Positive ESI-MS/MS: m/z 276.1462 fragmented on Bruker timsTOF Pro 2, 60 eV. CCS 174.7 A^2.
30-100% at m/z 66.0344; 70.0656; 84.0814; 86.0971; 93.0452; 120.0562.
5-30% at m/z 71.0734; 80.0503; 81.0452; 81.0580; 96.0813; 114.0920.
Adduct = [M+H]+
Neutral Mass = 275.1382
Formula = C13H17N5O2
Smiles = Cc1cncnc1-c1noc(C2CN(C)CC(C)O2)n1
